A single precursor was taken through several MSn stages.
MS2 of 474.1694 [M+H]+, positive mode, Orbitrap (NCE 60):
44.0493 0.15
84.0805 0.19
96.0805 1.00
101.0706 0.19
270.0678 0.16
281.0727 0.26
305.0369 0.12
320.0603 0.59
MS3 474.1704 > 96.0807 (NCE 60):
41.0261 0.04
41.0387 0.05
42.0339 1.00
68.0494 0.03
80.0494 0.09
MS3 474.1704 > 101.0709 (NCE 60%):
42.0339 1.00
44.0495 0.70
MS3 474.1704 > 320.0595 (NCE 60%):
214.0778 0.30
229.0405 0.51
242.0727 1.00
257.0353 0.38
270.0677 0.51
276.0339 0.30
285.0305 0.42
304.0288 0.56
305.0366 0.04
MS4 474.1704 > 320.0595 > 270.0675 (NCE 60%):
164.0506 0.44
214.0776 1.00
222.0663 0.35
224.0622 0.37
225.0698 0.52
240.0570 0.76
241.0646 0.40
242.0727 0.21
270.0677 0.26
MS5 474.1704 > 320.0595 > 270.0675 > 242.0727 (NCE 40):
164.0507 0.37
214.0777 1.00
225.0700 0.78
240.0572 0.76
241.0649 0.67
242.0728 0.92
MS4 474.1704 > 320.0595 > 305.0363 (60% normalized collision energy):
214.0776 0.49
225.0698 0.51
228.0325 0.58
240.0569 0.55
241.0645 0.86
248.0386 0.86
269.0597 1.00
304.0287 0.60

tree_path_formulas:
C23H26ClFN5O3+ -(C17H16ClFN4O3)-> C6H10N+
C23H26ClFN5O3+ -(C19H17ClFN3O2)-> C4H9N2O+
C23H26ClFN5O3+ -(C8H14N2O)-> C15H12ClFN3O2+ -(CH3Cl)-> C14H9FN3O2+ -(CO)-> C13H9FN3O+
C23H26ClFN5O3+ -(C8H14N2O)-> C15H12ClFN3O2+ -(CH3)-> C14H9ClFN3O2+
Formula	C23H25ClFN5O3
Name	Sapitinib
Smiles	CNC(=O)CN1CCC(Oc2cc3c(Nc4cccc(Cl)c4F)ncnc3cc2OC)CC1
